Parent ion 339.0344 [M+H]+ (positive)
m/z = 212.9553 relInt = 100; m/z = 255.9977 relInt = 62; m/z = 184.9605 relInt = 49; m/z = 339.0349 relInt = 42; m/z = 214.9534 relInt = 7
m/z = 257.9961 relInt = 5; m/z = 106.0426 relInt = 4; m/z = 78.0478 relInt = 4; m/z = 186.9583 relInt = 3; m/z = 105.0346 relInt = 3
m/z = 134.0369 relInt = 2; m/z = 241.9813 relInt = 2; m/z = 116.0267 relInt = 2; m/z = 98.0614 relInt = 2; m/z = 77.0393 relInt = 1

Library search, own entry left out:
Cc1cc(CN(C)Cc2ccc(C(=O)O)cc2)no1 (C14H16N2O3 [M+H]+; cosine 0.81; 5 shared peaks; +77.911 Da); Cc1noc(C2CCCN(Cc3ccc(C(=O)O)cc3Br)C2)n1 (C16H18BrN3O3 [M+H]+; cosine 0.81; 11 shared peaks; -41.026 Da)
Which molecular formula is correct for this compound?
C14H15BrN2O3
Detected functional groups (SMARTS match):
carboxylic acid; tertiary amine; benzene ring; aryl bromide
What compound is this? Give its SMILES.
OC(=O)c1ccc(CN(C)Cc2cc(C)on2)c(Br)c1
Which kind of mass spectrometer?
Bruker timsTOF Pro 2
Collision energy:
stepped 20/40/60 eV
Collision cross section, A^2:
168.5
